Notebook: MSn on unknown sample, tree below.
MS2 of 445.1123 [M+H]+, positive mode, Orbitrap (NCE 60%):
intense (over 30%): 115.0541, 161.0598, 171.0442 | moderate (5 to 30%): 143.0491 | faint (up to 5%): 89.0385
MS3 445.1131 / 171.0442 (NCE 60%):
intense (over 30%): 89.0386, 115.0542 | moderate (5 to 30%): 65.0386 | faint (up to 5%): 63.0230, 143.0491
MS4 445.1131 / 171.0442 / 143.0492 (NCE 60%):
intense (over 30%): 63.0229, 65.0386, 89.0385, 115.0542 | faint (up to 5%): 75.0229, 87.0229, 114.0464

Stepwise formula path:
C23H20ClF2N2O3+, minus C12H13ClF2N2O gives C11H7O2+, minus CO gives C10H7O+
FORMULA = C23H19ClF2N2O3
SMILES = O=C(Nc1ccc(Cl)cc1)C1CN(C(=O)c2cccc(-c3ccco3)c2)CC(F)(F)C1
